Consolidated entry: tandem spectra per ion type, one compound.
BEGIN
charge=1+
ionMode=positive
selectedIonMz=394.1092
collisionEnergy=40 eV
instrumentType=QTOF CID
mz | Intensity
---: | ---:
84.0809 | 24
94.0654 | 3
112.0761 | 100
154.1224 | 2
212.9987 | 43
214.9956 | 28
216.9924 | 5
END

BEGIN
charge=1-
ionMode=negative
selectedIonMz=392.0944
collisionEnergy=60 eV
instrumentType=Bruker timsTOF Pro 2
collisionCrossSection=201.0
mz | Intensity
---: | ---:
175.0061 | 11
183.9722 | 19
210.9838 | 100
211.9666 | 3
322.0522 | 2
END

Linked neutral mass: 393.1019 from 394.1092 as [M+H]+; 393.1017 from 392.0944 as [M-H]-
- Neutral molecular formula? C19H21Cl2N3O2
- Major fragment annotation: from the [M-H]- precursor, 210.9838 C9H5Cl2N2-, 175.0061 C9H4ClN2-
- Candidate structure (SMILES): CCCC(=O)N1CCC(C(=O)Nc2ccc3c(Cl)cc(Cl)cc3n2)CC1
